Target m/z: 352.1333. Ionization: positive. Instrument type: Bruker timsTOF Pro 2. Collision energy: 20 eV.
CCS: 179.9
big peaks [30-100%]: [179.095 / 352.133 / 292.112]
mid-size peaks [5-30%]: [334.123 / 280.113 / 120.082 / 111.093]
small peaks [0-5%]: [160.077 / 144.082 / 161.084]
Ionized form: [M+H]+. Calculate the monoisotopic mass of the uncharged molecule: 351.1253. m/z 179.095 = C10H13NO2+. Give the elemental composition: C16H21N3O4S. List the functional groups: carboxylic acid, aniline nitrogen, sulfonamide, benzene ring, imidazole. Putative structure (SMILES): Cc1ccc(N(CCC(=O)O)S(=O)(=O)c2cn(C(C)C)cn2)cc1.
